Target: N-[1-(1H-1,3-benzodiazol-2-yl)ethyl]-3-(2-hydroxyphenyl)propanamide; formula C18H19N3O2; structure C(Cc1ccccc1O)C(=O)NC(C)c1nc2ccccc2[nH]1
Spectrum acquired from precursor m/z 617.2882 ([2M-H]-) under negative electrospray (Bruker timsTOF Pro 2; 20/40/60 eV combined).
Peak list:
"147.047","5"(C9H7O2-) "160.088","34"(C9H10N3-) "164.071","4"(C9H10NO2-) "308.140","100"(C18H18N3O2-).
